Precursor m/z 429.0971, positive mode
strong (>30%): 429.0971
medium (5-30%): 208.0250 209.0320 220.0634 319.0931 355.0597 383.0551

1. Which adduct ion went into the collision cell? [M+H]+
2. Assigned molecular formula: C18H24N2O4S3
3. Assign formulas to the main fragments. 383.0551 C16H19N2O3S3+, 355.0597 C15H19N2O2S3+, 220.0634 C8H14NO4S+, 208.0250 C10H10NS2+
4. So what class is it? Piperidines / Piperidinecarboxylic acids and derivatives
5. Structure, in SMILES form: CCOC(=O)C1CCCN(S(=O)(=O)c2cc(-c3nc(C)c(C)s3)sc2C)C1
6. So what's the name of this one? ETHYL 1-{[5-(4,5-DIMETHYL-1,3-THIAZOL-2-YL)-2-METHYLTHIOPHEN-3-YL]SULFONYL}PIPERIDINE-3-CARBOXYLATE
7. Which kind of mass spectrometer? Orbitrap ID-X
8. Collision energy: 20% (normalized)
